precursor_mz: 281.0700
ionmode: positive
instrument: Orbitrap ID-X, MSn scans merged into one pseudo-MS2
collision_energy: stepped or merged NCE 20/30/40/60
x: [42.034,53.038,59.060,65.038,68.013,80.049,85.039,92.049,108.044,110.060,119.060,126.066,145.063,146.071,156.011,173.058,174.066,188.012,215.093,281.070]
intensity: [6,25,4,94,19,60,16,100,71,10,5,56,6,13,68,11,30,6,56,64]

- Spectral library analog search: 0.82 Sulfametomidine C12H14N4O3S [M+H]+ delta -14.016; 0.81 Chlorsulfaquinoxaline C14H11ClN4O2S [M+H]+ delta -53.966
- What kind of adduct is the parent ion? [M+H]+
- Molecular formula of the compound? C11H12N4O3S
- Assign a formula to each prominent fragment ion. 156.011 C6H6NO2S+, 126.066 C5H8N3O+, 92.049 C6H6N+
- Compound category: Benzenoids > Benzene and substituted derivatives > Benzenesulfonamides
- Name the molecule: sulfamonomethoxine
- Tentative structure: COc1cc(NS(=O)(=O)c2ccc(N)cc2)ncn1
